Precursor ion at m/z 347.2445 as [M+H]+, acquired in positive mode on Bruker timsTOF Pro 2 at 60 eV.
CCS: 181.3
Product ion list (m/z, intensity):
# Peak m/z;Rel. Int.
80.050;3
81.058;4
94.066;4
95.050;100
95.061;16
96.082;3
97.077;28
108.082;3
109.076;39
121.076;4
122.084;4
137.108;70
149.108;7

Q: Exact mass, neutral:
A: 346.2369
Q: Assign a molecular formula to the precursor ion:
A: C19H31N4O2+
Q: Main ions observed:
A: 137.108 C8H13N2+, 109.076 C6H9N2+, 95.050 C6H7O+
Q: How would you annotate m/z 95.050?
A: C6H7O+
Q: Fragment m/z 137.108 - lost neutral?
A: C11H18N2O2
Q: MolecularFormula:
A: C19H30N4O2
Q: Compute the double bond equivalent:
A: 7
Q: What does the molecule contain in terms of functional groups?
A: secondary amine, tertiary amine, morpholine, furan, pyrazole
Q: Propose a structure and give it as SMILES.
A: Cc1ccc(C(CNCc2cn(C)nc2C(C)C)N2CCOCC2)o1
